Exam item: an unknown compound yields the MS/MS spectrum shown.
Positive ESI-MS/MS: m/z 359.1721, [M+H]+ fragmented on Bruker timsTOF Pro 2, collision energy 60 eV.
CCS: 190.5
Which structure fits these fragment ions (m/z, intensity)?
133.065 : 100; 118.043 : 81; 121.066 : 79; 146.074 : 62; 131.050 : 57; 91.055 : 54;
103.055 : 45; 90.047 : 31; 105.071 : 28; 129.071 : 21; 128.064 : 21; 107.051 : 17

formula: C18H22N4O4
smiles: c1ccc(OC)cc1C1(NC(=O)c2cn(C3COCC3O)nn2)CCC1
